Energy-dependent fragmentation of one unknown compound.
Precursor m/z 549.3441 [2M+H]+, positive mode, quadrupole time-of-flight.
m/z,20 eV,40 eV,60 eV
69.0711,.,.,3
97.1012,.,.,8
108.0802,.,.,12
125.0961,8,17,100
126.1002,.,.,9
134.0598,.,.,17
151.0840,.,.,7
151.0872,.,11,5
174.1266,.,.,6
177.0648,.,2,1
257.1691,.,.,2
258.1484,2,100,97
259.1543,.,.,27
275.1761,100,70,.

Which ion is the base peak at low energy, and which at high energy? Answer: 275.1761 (C16H23N2O2+) and 125.0961 (C8H13O+), respectively.
Fragments	275.1761 C16H23N2O2+, 258.1484 C16H20NO2+, 151.0872 C8H11N2O+, 134.0598 C8H8NO+, 125.0961 C8H13O+, 108.0802 C7H10N+
Formula	C16H22N2O2
Smiles	Cc1ccc(C(N)=O)cc1NC(=O)C1C(C)(C)C1(C)C
